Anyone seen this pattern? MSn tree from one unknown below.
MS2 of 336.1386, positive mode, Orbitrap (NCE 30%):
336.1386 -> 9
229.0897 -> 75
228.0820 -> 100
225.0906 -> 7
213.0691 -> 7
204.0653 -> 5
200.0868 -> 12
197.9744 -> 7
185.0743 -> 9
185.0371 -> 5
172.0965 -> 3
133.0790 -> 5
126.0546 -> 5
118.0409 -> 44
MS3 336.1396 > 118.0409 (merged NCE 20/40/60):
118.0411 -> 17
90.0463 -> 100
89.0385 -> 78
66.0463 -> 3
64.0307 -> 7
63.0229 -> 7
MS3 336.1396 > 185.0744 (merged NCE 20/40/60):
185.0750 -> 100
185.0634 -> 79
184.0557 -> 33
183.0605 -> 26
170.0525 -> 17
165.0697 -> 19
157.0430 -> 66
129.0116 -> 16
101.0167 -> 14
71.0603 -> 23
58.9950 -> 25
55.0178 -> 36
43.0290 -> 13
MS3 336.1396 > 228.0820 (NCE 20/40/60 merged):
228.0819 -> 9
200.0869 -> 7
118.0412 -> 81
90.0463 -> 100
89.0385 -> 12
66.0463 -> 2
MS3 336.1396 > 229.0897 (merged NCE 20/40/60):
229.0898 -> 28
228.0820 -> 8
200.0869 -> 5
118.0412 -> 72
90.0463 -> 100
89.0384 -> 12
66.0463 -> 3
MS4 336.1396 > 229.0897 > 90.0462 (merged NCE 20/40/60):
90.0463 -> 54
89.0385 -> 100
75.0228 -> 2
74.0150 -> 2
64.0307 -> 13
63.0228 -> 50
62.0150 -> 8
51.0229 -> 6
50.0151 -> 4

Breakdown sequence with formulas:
C21H19FNO2+ -(C13H13FNO)-> C8H6O+
C21H19FNO2+ -(C7H8O)-> C14H11FNO+
C21H19FNO2+ -(C7H7O)-> C14H12FNO+ -(C7H6FNO)-> C7H6+
Adduct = [M+H]+
Formula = C21H18FNO2
Smiles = Cc1cccc(OCc2ccc(C(=O)Nc3ccc(F)cc3)cc2)c1
Name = N-(4-fluorophenyl)-4-[(3-methylphenoxy)methyl]benzamide
